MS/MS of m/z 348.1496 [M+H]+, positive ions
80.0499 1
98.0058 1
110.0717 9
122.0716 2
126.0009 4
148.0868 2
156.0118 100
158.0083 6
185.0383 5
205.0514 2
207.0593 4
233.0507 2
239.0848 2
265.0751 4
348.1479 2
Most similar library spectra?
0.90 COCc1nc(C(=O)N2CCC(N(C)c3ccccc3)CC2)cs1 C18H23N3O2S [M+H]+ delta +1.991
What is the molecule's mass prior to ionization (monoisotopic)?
347.1416
Which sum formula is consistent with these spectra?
C16H21N5O2S
What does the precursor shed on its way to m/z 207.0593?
C6H11N3O
Structural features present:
amide, methoxy, piperidine, thiazole
Report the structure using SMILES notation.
COCc1nc(C(=O)N2CCC(Nc3ccc(C)nn3)CC2)cs1
MS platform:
Bruker timsTOF Pro 2
Collision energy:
40 eV
CCS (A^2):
177.0
